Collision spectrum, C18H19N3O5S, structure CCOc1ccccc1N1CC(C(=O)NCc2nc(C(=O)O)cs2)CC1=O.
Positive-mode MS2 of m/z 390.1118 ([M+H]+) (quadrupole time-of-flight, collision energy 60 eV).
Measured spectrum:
77.0398 <29>(C6H5+) 79.0558 <6>(C6H7+) 94.0665 <18>(C6H8N+) 95.0502 <37>(C6H7O+) 106.0658 <15>(C7H8N+) 111.9857 <7>(C4H2NOS+) 117.0579 <9>(C8H7N+) 120.0453 <100>(C7H6NO+) 121.0660 <5>(C8H9O+) 122.0609 <77>(C7H8NO+) 130.0662 <4>(C9H8N+) 131.0494 <5>(C9H7O+) 134.0606 <6>(C8H8NO+) 135.0686 <39>(C8H9NO+) 141.0126 <5>(C5H5N2OS+) 141.9962 <8>(C5H4NO2S+) 148.0762 <12>(C9H10NO+) 150.0925 <40>(C9H12NO+) 158.0604 <5>(C10H8NO+) 176.0717 <5>(C10H10NO2+)
